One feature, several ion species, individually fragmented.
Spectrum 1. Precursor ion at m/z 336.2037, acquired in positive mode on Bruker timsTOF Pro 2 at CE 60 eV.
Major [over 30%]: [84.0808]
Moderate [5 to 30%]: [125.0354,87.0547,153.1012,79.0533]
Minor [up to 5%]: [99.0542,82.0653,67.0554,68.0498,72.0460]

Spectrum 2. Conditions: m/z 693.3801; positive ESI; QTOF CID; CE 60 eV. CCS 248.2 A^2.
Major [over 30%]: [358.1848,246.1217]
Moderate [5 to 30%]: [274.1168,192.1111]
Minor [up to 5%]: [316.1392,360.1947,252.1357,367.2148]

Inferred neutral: 335.1964 from 336.2037 as [M+H]+, 335.1954 from 693.3801 as [2M+Na]+
Anyone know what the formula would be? C16H25N5O3
For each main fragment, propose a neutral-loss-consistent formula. from the [2M+Na]+ precursor, 358.1848 C16H25N5NaO3+, 316.1392 C13H19N5NaO3+, 246.1217 C11H17N3NaO2+, 192.1111 C8H15N3NaO+
Proposed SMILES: c1(CCC(=O)N2CCCC(N3CCNC3=O)C2)nc(C(C)C)no1
